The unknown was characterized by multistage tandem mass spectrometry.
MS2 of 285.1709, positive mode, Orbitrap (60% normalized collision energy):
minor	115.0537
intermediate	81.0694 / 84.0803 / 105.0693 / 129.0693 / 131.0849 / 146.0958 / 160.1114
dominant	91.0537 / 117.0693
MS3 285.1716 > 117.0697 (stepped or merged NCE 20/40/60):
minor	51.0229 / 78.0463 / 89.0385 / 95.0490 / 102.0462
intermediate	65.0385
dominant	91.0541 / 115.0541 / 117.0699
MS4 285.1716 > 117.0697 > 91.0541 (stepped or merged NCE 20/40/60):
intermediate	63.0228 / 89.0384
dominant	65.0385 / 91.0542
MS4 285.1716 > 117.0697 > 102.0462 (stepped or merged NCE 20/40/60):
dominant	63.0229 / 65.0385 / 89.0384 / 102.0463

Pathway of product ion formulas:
C16H21N4O+ -(C7H12N4O)-> C9H9+ -(C2H2)-> C7H7+
C16H21N4O+ -(C7H12N4O)-> C9H9+ -(CH3)-> C8H6+
1. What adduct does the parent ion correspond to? [M+H]+
2. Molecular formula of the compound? C16H20N4O
3. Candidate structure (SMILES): Cn1nncc1C(=O)N1CCCC(C)(c2ccccc2)C1
